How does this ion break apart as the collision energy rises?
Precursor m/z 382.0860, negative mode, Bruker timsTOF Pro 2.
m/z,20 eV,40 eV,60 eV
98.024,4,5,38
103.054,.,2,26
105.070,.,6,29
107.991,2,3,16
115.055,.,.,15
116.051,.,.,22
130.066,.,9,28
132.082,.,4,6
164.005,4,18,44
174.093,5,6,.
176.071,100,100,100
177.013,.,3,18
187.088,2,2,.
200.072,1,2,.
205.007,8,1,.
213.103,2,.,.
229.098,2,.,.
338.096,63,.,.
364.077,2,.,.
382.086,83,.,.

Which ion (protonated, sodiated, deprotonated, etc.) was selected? [M-H]-. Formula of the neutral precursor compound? C19H17N3O4S. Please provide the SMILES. O=C(O)C1Cc2ccccc2CN1C(=O)CCc1nc(-c2ccsc2)no1.
